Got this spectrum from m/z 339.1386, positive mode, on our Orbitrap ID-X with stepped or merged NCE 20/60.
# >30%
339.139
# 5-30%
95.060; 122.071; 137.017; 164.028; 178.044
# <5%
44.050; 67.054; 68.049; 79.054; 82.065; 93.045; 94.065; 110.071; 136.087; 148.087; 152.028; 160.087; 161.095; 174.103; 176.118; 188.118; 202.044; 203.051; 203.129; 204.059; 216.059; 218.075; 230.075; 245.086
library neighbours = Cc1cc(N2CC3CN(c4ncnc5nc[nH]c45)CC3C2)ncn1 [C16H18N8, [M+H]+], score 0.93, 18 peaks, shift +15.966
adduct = [M+H]+
neutral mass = 338.1314
candidate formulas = C17H18N6S (-0.1 ppm), C18H24Cl2N2 (-1.0 ppm), C15H27ClO4S (-1.6 ppm), C16H28ClFS2 (+2.4 ppm), C10H21F3N2O7 (+3.7 ppm); 32 CHNOPSFCl formulas within 5 ppm
formula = C17H18N6S
smiles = Cc1cncnc1N1CC2CN(c3nc4cnccc4s3)CC2C1
